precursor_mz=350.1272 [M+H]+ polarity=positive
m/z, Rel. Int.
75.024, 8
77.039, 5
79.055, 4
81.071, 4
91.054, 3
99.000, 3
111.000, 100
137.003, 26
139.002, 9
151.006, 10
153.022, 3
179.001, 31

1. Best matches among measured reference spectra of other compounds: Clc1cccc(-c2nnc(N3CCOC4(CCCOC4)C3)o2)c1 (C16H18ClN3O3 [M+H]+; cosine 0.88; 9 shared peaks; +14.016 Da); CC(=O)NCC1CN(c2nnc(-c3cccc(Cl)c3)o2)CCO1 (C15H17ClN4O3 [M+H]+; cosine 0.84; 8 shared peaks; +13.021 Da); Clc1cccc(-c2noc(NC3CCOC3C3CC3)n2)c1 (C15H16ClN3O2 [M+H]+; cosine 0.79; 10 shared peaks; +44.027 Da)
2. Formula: C17H20ClN3O3
3. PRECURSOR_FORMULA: C17H21ClN3O3+
4. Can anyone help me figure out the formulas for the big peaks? 179.001 C8H4ClN2O+, 151.006 C7H4ClN2+, 111.000 C6H4Cl+, 77.039 C6H5+, 75.024 C6H3+
5. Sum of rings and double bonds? 9
6. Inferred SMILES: Clc1cccc(-c2nnc(N3CCOC4(CCOCC4)CC3)o2)c1
7. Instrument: Bruker timsTOF Pro 2
8. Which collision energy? 60 eV
9. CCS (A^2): 187.8
